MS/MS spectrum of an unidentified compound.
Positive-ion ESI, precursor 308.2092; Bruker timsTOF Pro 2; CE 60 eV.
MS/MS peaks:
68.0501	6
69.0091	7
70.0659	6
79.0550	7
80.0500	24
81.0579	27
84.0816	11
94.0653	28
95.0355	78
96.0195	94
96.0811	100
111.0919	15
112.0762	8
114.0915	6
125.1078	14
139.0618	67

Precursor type [M+H]+; M(neutral) = 308.2092 - 1.0073 = 307.2019 Da.
10 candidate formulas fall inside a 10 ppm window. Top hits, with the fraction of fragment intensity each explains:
C12H26FN5O3 -0.1 ppm, 39%
C15H25N5O2 +3.6 ppm, 100%
C10H26ClN9 +6.4 ppm, 68%
C10H23F2N9 -8.2 ppm, 48%
C20H25N3 -9.5 ppm, 48%
Fragment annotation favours C15H25N5O2, with a +3.6 ppm error and RDBE of 6.
Fragment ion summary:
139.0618 C5H7N4O+, loss of C10H19NO
96.0811 C6H10N+, loss of C9H16N4O2
96.0195 C3H2N3O+, loss of C12H24N2O
95.0355 C3H3N4+, loss of C12H23NO2
94.0653 C6H8N+, loss of C9H18N4O2
81.0579 C5H7N+, loss of C10H19N4O2
80.0500 C5H6N+, loss of C10H20N4O2
Confirmed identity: 1-tert-butyl-3-{6-methyl-octahydro-2H-pyrido[4,3-b][1,4]oxazine-4-carbonyl}-1H-1,2,4-triazole, C15H25N5O2, C1CC2OCCN(C(=O)c3ncn(C(C)(C)C)n3)C2CN1C
